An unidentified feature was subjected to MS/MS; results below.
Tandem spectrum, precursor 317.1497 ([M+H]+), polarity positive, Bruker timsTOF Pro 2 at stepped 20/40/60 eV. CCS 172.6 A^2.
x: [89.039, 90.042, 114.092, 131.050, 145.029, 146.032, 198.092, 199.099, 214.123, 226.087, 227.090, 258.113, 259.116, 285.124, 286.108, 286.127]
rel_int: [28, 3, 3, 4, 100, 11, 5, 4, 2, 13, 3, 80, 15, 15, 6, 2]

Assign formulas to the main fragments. 286.108 C16H16NO4+, 285.124 C16H17N2O3+, 258.113 C15H16NO3+, 226.087 C14H12NO2+, 199.099 C13H13NO+, 198.092 C13H12NO+, 145.029 C9H5O2+, 89.039 C7H5+. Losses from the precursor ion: CH5N (methylamine) to 286.108, CH4O (methanol) to 285.124. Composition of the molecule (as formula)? C17H20N2O4. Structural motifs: amide, methoxy, benzene ring, pyrrolidine, furan. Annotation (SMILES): CNC(=O)C1(COC)CCCN1C(=O)c1cc2ccccc2o1.
